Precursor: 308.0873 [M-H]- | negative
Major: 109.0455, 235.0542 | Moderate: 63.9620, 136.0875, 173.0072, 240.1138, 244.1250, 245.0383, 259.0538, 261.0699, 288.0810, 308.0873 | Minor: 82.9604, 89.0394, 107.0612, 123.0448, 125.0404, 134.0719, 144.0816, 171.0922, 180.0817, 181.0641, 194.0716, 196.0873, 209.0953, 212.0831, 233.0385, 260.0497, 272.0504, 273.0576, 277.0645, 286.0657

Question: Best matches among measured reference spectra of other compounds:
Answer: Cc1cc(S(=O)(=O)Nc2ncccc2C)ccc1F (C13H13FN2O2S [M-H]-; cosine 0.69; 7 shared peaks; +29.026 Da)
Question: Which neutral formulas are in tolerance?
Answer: C14H16FN3O2S (-0.5 ppm), C12H18F2NO4P (+1.4 ppm), C15H20NO2PS (-2.1 ppm), C9H16F5N3OS (+3.7 ppm), C11H17F2N3O3S (-4.2 ppm); 25 CHNOPSFCl formulas within 5 ppm
Question: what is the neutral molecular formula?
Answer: C14H16FN3O2S
Question: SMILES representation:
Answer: Cc1ccc(S(=O)(=O)Nc2c3c(nn2C)CCC3)c(F)c1
Question: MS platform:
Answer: Orbitrap ID-X
Question: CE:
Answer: NCE 45%
